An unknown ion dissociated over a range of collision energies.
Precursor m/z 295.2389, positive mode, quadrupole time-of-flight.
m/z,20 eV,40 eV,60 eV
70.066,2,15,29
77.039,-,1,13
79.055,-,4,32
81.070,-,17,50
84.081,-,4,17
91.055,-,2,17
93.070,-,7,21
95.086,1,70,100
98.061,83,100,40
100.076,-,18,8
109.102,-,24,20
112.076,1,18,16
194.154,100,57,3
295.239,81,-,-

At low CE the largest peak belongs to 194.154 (C12H20NO+); by high CE, 95.086 (C7H11+) is largest.
- Name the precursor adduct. [M+H]+
- MolecularFormula: C17H30N2O2
- Predicted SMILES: C1CCC(CC2CCCN2C(=O)NC2CCOCC2)CC1
